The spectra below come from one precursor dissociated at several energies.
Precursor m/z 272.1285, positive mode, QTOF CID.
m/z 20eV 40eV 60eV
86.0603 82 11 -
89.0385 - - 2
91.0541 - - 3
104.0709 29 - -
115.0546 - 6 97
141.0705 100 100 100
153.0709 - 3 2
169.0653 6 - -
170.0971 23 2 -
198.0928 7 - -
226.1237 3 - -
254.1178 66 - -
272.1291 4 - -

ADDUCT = [M+H]+
FRAGMENTS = 254.1178 C16H16NO2+, 170.0971 C12H12N+, 141.0705 C11H9+, 104.0709 C4H10NO2+, 86.0603 C4H8NO+
FORMULA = C16H17NO3
SMILES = CC(CNC(=O)Cc1cccc2ccccc12)C(=O)O
